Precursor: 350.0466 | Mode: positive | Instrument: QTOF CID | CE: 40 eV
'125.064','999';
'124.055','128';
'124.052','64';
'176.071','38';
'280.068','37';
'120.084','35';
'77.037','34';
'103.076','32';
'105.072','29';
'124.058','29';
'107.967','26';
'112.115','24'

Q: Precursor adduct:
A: [M+H]+
Q: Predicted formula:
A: C14H11F4NO3S
Q: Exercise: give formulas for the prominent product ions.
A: 125.064 C7H8FN+; 124.055 C7H7FN+; 77.037 C6H5+
Q: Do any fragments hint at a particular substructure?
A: 77.037 = phenyl
Q: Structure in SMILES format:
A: Cc1ccc(F)c(NS(=O)(=O)c2ccc(OC(F)(F)F)cc2)c1
